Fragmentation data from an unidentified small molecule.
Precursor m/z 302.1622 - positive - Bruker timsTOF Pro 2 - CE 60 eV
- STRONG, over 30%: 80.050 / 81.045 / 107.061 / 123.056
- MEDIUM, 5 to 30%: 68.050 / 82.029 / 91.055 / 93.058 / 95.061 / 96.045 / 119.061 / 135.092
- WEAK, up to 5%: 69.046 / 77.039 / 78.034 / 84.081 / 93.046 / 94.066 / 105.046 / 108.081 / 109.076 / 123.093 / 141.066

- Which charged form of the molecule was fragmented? [M+H]+
- Which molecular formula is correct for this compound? C15H19N5O2
- Candidate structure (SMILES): Cc1nc(C(=O)N2CCCCC2c2cn[nH]c2)c(=O)[nH]c1C
